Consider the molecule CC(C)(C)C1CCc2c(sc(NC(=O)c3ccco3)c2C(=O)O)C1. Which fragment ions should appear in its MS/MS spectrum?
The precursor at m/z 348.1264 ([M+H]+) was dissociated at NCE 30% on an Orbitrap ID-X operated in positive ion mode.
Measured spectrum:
**intense (30-100%)** 330.1164 [C18H20NO3S+] / 95.0125 [C5H3O2+]
**moderate (5-30%)** 236.1105 [C13H18NOS+] / 348.1264 [C18H22NO4S+] / 304.1369 [C17H22NO2S+] / 193.1044 [C12H17S+] / 137.0414 [C8H9S+] / 57.0696 [C4H9+]
